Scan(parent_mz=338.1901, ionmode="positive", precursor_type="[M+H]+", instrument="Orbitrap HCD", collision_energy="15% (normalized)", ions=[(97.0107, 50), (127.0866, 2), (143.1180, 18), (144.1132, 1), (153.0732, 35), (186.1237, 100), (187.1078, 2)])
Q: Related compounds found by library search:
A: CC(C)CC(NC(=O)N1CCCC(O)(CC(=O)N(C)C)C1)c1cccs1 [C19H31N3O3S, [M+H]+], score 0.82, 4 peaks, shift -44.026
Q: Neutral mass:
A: 337.1824
Q: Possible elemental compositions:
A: C25H23N (-0.7 ppm), C17H27N3O2S (+1.3 ppm), C12H22F3N7O (-2.9 ppm), C15H32NO3PS (-3.6 ppm); 16 CHNOPSFCl formulas within 5 ppm
Q: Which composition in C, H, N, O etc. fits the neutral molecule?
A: C17H27N3O2S
Q: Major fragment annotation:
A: 186.1237 C8H16N3O2+; 153.0732 C9H13S+; 97.0107 C5H5S+
Q: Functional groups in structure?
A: amide, urea, thiophene
Q: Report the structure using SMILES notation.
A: O=C(C)N1CCCN(C(=O)NC(CC(C)C)c2cccs2)CC1
